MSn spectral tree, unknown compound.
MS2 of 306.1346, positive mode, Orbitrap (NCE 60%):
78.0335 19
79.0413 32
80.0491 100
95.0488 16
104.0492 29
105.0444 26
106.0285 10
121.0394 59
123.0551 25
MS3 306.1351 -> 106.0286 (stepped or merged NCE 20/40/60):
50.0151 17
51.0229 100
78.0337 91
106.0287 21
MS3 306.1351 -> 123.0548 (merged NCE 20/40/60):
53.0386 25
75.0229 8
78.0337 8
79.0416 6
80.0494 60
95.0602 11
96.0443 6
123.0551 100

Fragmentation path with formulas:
C17H16N5O+ -(C11H12N4)-> C6H4NO+
C17H16N5O+ -(C11H9N3)-> C6H7N2O+
1. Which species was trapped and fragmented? [M+H]+
2. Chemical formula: C17H15N5O
3. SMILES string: Cc1cn(-c2ccccc2)nc1C=NNC(=O)c1ccncc1
4. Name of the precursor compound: N'-[(4-methyl-1-phenyl-1H-pyrazol-3-yl)methylene]isonicotinohydrazide
